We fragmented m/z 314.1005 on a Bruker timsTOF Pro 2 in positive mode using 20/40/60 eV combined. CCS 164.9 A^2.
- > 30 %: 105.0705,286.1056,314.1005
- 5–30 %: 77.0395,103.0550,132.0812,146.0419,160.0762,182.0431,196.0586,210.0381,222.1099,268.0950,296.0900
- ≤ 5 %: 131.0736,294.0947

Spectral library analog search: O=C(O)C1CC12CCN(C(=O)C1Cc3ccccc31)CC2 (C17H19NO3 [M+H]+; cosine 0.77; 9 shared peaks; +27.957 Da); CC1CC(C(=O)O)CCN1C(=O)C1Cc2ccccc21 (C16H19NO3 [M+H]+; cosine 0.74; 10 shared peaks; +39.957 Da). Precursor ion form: [M+H]+. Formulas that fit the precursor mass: C15H14F3NO3 (+2.1 ppm), C21H15NS (+2.2 ppm), C12H15N3O7 (+7.1 ppm), C14H20NO3PS (+9.8 ppm); 53 CHNOPSFCl formulas within 10 ppm. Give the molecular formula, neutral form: C15H14F3NO3. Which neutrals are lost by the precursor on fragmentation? H2O (water) to 296.0900, CO (carbon monoxide) to 286.1056, CH2O2 (formic acid (or H2O + CO)) to 268.0950. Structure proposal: O=C(C1Cc2ccccc21)N1CCC(C(=O)O)(C(F)(F)F)C1.
